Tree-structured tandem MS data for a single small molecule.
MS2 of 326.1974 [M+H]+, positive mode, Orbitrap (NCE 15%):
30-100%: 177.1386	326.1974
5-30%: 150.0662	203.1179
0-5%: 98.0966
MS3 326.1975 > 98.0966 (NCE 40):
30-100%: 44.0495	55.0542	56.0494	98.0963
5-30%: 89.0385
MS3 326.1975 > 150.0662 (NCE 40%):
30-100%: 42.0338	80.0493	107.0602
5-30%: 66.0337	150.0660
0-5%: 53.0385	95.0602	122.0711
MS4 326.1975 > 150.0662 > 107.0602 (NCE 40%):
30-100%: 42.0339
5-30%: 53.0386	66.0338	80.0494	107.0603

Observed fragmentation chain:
C18H24N5O+ -(C12H12N4O)-> C6H12N+
C18H24N5O+ -(C11H16N2)-> C7H8N3O+ -(CHNO)-> C6H7N2+
- What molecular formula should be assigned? C18H23N5O
- Can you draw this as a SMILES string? C1CCC(c2ccncc2)N(C(=O)NCc2ccnc(C)n2)CC1
